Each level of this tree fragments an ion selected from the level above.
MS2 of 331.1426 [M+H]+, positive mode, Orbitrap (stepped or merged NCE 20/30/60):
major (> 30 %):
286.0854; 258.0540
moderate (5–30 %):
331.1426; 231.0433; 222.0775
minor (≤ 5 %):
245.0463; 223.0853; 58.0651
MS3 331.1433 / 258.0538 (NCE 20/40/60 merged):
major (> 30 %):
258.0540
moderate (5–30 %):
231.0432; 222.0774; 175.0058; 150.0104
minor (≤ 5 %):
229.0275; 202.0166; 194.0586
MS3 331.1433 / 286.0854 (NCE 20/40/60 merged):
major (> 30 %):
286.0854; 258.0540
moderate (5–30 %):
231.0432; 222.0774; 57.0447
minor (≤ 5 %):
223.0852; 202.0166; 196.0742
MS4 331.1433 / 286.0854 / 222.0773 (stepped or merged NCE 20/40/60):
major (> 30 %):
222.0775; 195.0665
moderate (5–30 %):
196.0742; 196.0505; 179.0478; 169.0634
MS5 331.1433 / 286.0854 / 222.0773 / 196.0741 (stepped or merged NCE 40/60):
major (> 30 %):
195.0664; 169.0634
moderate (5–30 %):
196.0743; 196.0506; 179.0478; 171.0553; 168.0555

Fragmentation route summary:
C16H20ClN6+, minus C4H11N gives C12H9ClN5+
C16H20ClN6+, minus C2H7N gives C14H13ClN5+, minus C2H5Cl gives C12H8N5+, minus CN gives C11H8N4+
Candidate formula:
C16H19ClN6
Which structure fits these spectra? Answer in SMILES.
CN(C)CCCNc1ncnc2c1cnn2-c1ccc(Cl)cc1
